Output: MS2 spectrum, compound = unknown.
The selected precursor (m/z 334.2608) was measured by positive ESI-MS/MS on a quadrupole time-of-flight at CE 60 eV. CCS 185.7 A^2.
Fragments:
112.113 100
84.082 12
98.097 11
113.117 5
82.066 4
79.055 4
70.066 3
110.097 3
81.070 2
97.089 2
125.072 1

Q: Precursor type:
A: [M+H]+
Q: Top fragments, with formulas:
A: 112.113 C7H14N+; 98.097 C6H12N+; 84.082 C5H10N+
Q: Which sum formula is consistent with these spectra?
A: C18H31N5O
Q: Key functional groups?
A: methoxy; tertiary amine; aniline nitrogen; piperidine; piperazine; pyrimidine
Q: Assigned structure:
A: COc1nc(C)nc(N2CCN(CC3CCCCN3C)CC2)c1C
